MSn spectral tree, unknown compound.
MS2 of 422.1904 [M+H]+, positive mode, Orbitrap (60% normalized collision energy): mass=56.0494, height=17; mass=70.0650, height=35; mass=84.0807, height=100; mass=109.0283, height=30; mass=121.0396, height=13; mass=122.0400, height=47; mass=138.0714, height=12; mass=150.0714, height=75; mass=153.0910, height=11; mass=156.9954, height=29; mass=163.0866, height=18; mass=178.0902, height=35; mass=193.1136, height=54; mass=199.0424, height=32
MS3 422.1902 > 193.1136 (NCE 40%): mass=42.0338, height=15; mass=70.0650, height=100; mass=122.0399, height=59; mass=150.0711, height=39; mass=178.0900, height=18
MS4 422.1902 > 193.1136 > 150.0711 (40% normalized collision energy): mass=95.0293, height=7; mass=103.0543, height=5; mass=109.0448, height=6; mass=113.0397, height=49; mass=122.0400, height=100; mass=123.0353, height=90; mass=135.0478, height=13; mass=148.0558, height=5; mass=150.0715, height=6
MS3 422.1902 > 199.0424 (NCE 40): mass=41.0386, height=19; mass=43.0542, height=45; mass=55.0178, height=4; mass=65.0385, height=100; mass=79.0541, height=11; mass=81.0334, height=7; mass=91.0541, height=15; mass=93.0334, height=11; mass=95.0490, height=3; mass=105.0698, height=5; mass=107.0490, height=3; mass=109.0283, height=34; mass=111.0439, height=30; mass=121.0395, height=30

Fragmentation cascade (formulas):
C21H29FN3O3S+ -(C10H15NO3S)-> C11H14FN2+ -(C2H5N)-> C9H9FN+
C21H29FN3O3S+ -(C12H18FN3)-> C9H11O3S+
{"formula": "C21H28FN3O3S", "smiles": "CCCOc1ccc(S(=O)(=O)NCCN2CCN(c3ccc(F)cc3)CC2)cc1"}
